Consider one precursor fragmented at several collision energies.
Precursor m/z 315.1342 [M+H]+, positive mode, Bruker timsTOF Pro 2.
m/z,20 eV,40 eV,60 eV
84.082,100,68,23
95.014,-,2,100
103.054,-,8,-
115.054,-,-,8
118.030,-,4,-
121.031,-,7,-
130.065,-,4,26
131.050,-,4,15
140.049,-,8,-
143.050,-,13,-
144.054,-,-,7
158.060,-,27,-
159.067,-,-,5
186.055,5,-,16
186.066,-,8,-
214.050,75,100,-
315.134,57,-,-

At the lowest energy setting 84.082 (C5H10N+) is the base peak; at the highest, 95.014 (C5H3O2+) is.
{"fragments": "214.050 C12H8NO3+, 186.055 C11H8NO2+, 158.060 C10H8NO+, 143.050 C10H7O+, 131.050 C9H7O+, 130.065 C9H8N+, 95.014 C5H3O2+, 84.082 C5H10N+", "formula": "C17H18N2O4", "name": "(pyrrolidin-2-yl)methyl 3-(furan-2-amido)benzoate", "smiles": "C(=O)(OCC1CCCN1)c1cccc(NC(=O)c2ccco2)c1"}
